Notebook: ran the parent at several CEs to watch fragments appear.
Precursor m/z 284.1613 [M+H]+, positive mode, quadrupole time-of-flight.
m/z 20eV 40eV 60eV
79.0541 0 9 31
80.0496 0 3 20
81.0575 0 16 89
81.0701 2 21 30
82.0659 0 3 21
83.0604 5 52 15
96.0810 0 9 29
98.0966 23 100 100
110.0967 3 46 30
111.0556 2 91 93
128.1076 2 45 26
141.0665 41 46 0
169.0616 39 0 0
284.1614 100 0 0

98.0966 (C6H12N+) becomes the base peak at high energy, while 284.1614 (C13H22N3O4+) holds that role at low energy.
- Give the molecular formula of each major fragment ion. 169.0616 C7H9N2O3+, 141.0665 C6H9N2O2+, 128.1076 C7H14NO+, 111.0556 C5H7N2O+, 110.0967 C7H12N+, 98.0966 C6H12N+, 96.0810 C6H10N+, 83.0604 C4H7N2+
- MolecularFormula: C13H21N3O4
- Structure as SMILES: CCc1noc(COCC(=O)N2CC(O)CCC2C)n1
